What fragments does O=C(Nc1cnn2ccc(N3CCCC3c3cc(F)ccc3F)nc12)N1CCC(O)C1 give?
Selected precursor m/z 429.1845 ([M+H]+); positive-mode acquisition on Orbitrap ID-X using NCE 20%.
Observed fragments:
429.1848 100
342.1158 31
114.0546 7
88.0753 36
70.0648 5
